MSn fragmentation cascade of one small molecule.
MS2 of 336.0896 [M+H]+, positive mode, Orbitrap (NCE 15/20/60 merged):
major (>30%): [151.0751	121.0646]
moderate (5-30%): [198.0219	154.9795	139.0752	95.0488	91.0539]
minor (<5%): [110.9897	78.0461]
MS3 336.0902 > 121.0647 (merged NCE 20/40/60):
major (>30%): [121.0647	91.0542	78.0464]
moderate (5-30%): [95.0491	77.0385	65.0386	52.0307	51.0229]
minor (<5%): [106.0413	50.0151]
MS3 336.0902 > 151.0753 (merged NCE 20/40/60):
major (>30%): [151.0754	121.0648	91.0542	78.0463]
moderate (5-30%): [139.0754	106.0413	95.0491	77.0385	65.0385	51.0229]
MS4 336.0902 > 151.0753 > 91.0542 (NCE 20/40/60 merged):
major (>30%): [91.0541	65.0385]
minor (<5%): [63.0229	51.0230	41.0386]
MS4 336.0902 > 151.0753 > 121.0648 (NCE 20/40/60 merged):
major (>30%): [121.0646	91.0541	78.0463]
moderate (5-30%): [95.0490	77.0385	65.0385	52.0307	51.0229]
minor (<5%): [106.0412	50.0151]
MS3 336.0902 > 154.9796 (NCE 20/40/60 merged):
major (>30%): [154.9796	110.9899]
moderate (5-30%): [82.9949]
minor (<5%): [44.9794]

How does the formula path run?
C16H18NO5S+ -(C8H9NO4S)-> C8H9O+
C16H18NO5S+ -(C7H7NO3S)-> C9H11O2+ -(C2H4O2)-> C7H7+
C16H18NO5S+ -(C7H7NO3S)-> C9H11O2+ -(CH2O)-> C8H9O+
C16H18NO5S+ -(C10H15NO2)-> C6H3O3S+
formula	C16H17NO5S
smiles	COc1ccc(CN(C)C(=O)c2ccc(C(=O)O)s2)c(OC)c1
